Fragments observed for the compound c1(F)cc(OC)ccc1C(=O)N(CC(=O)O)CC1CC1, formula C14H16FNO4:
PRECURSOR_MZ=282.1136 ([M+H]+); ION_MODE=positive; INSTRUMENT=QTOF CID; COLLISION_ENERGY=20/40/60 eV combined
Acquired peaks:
strong (>30%): 153.0358 [C8H6FO2+]
medium (5-30%): 95.0296 [C6H4F+] 110.0167 [C6H3FO+]
weak (<5%): 77.0392 282.1141 [C14H17FNO4+]
